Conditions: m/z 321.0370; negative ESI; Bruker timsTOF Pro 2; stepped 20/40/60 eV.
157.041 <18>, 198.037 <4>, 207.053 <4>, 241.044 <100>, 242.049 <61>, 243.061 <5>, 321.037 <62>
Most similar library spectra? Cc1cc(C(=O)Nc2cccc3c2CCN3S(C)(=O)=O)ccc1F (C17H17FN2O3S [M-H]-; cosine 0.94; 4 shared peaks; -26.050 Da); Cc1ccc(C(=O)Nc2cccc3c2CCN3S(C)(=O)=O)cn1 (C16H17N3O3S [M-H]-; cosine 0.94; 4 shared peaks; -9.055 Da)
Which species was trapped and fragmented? [M-H]-
Formulas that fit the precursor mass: C11H18ClF3OS2 (+1.0 ppm), C14H14N2O3S2 (-1.0 ppm), C9H21Cl2N2O2PS (+1.4 ppm), C9H20FO5PS2 (-9.6 ppm); 97 CHNOPSFCl formulas within 10 ppm
Formula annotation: C14H14N2O3S2
Seeing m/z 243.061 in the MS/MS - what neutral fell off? CH2O2S
Molecular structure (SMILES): CS(=O)(=O)N1CCc2c(NC(=O)c3ccsc3)cccc21
